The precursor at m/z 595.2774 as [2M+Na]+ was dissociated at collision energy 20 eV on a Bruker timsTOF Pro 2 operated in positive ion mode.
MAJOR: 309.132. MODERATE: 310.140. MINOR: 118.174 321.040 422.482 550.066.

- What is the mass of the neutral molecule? 286.1430
- What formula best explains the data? C15H18N4O2
